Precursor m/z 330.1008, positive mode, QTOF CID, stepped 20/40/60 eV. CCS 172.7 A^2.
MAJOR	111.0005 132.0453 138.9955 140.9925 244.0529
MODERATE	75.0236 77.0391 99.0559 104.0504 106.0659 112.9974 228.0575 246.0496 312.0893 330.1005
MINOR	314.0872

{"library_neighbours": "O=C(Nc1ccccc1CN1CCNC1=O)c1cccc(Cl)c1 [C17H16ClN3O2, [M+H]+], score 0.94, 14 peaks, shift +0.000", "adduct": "[M+H]+", "candidate_formulas": "C10H16ClN9S (-0.8 ppm), C17H16ClN3O2 (+1.3 ppm), C10H12F5N5O2 (+7.3 ppm); 61 CHNOPSFCl formulas within 10 ppm", "formula": "C17H16ClN3O2", "fragments": "244.0529 C14H11ClNO+; 138.9955 C7H4ClO+; 132.0453 C8H6NO+", "smiles": "O=C(Nc1ccccc1CN1CCNC1=O)c1ccccc1Cl"}
